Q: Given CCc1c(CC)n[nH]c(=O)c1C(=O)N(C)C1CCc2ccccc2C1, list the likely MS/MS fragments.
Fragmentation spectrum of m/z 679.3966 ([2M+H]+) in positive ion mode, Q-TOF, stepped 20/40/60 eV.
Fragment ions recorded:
(131.0859,0.23)
(179.0819,0.17)
(192.1136,0.16)
(210.1242,0.52)
(340.2025,1.00)
